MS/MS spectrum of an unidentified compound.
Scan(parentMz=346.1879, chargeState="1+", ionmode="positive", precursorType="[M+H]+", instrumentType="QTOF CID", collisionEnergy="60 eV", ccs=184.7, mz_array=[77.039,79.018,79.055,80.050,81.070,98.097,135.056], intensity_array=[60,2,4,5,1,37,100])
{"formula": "C17H23N5O3", "groups": "amide, methoxy, pyrazole", "smiles": "COCc1nc(C2CCCCCN2C(=O)c2cc(C3CC3)[nH]n2)no1"}
